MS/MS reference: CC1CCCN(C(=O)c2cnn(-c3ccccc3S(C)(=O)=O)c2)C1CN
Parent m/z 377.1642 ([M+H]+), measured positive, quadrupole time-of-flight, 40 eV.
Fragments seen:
360.139 (36)
249.034 (100)
222.023 (4)
171.056 (3)
170.048 (2)
112.113 (8)
95.086 (4)
Ion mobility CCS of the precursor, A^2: 195.5
